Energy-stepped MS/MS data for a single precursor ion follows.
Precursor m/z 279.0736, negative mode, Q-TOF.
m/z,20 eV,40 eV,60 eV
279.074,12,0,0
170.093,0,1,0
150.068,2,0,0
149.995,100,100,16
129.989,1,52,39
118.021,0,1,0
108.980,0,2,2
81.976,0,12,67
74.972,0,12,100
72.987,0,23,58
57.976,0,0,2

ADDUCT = [M-H]-
FRAGMENTS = 149.995 C3H2F2N3S-, 129.989 C3HFN3S-
FORMULA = C9H14F2N4O2S
SMILES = CC(C)C(O)CNC(=O)Nc1nnc(C(F)F)s1
NAME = 1-[5-(difluoromethyl)-1,3,4-thiadiazol-2-yl]-3-(2-hydroxy-3-methylbutyl)urea
